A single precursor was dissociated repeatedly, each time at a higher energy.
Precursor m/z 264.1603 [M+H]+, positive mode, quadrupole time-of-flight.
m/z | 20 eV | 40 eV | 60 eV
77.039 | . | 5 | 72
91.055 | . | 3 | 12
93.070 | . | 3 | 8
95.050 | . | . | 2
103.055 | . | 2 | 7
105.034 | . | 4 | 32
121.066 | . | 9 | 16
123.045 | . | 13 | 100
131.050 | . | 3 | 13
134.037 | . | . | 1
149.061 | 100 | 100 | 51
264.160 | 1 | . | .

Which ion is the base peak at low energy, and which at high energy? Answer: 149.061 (C9H9O2+) and 123.045 (C7H7O2+), respectively.
fragments	149.061 C9H9O2+, 131.050 C9H7O+, 123.045 C7H7O2+, 121.066 C8H9O+, 105.034 C7H5O+, 91.055 C7H7+, 77.039 C6H5+
formula	C15H21NO3
smiles	OC1CCCCC1NCc1ccc2c(c1)OCCO2
